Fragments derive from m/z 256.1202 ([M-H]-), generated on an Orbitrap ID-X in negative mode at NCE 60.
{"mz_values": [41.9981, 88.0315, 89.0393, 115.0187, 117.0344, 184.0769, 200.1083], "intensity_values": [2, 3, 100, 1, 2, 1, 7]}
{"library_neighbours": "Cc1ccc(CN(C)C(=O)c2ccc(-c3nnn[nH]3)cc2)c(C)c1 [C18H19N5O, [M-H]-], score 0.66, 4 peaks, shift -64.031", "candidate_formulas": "C9H20FNO6 (0.0 ppm), C13H15N5O (-0.7 ppm), C13H23NS2 (+1.1 ppm), C8H15F4N5 (+4.3 ppm), C12H19NO5 (+4.5 ppm)", "formula": "C13H15N5O", "fragments": "89.0393 C7H5-, 88.0315 C7H4-", "smiles": "O=C(c1ccc(-c2nn[nH]n2)cc1)N1CCCC1C"}
